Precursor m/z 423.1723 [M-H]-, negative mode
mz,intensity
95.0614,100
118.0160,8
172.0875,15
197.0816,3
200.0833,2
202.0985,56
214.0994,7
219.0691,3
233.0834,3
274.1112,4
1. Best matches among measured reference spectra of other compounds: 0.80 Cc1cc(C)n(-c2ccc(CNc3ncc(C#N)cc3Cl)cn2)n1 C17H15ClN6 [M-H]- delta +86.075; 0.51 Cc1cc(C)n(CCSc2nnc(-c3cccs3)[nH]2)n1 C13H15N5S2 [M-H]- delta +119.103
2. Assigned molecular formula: C22H25ClN6O
3. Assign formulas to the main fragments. 202.0985 C11H12N3O-; 172.0875 C10H10N3-; 95.0614 C5H7N2-
4. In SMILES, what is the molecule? Cc1cc(C)n(-c2ccc(CNc3ncc(C(=O)N4CCCCC4)cc3Cl)cn2)n1
5. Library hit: 3-chloro-N-{[6-(3,5-dimethyl-1H-pyrazol-1-yl)pyridin-3-yl]methyl}-5-(piperidine-1-carbonyl)pyridin-2-amine
6. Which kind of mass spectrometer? Bruker timsTOF Pro 2
7. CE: 60 eV
8. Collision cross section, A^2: 220.0
